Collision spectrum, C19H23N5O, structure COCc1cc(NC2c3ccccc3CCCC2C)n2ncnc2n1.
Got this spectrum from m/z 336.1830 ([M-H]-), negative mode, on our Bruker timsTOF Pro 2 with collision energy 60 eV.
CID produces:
<peaks>
82.0286;0.16
83.0366;0.45
92.0255;0.06
104.0266;0.03 [C5H2N3-]
106.0413;0.03
107.0341;0.06
108.0423;0.07
132.0302;0.04 [C5H2N5-]
134.0467;0.68 [C5H4N5-]
135.0313;0.43
136.0386;0.86
162.0404;0.07 [C6H4N5O-]
163.0507;1.00 [C6H5N5O-]
178.0733;0.24 [C7H8N5O-]
</peaks>
